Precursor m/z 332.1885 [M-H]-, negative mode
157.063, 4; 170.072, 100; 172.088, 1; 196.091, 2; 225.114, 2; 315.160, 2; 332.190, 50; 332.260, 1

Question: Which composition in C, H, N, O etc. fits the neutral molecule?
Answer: C20H23N5
Question: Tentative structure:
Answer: Cc1cc(CN2CCCC(c3n[nH]c(-c4ccccc4)n3)C2)ccn1
Question: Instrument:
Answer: Bruker timsTOF Pro 2
Question: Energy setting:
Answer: 40 eV
Question: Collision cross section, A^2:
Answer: 191.1
